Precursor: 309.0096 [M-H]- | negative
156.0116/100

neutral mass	310.0179
formula	C13H11ClN2O3S
smiles	COC(=O)c1sccc1NC(=O)Nc1ccc(Cl)cc1
instrument	Orbitrap ID-X
collision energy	15% (normalized)
